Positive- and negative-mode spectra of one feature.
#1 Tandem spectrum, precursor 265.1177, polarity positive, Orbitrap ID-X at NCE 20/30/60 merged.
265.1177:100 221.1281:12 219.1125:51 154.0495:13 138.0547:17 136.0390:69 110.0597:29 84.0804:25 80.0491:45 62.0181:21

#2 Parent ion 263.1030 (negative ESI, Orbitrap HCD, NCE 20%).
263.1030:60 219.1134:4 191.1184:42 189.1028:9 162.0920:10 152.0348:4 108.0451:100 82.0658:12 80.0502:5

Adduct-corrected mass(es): 264.1104 from 265.1177 as [M+H]+, 264.1103 from 263.1030 as [M-H]-.
1. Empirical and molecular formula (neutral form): C13H16N2O4
2. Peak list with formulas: from the [M+H]+ precursor, 219.1125 C12H15N2O2+, 136.0390 C7H6NO2+, 110.0597 C6H8NO+, 84.0804 C5H10N+, 80.0491 C5H6N+
3. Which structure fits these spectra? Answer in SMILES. Cn1ccc(C(=O)N2CCCCC2C(=O)O)cc1=O
